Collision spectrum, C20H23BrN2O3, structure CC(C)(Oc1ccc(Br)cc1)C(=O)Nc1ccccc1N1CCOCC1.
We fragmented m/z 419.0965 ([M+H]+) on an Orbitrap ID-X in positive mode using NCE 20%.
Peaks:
159.0918	3
177.1024	5
178.1104	2
179.1181	11
189.1022	4
205.1339	9
212.9913	4
219.1494	34
229.1338	2
230.1416	9
247.1443	35
248.1520	100
419.0970	96
